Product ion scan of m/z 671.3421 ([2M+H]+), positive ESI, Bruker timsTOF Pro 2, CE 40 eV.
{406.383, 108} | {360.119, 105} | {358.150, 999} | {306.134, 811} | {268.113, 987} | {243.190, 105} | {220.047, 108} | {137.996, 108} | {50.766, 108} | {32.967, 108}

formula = C17H25N3O2S
